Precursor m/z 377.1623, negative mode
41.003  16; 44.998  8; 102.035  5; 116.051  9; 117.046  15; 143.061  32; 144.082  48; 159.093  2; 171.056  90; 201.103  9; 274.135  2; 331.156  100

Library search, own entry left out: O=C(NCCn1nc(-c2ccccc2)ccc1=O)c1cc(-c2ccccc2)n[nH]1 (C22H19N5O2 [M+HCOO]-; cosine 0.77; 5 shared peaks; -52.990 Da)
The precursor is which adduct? [M+HCOO]-
Formulas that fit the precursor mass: C20H20N4O (+1.2 ppm), C11H26ClFN4O4 (+4.3 ppm), C10H21FN10S (-4.3 ppm); 22 CHNOPSFCl formulas within 5 ppm
Formula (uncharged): C20H20N4O
Identify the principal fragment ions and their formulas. 331.156 C20H19N4O-; 201.103 C12H13N2O-; 171.056 C10H7N2O-; 144.082 C10H10N-; 143.061 C9H7N2-; 117.046 C7H5N2-; 116.051 C8H6N-; 41.003 C2HO-
Annotated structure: CC(c1cccc(C#N)c1)N(C)C(=O)CCc1[nH]nc2ccccc12
Which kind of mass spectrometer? Orbitrap ID-X, MSn scans merged into one pseudo-MS2
CE: NCE 15/20/40/60 merged
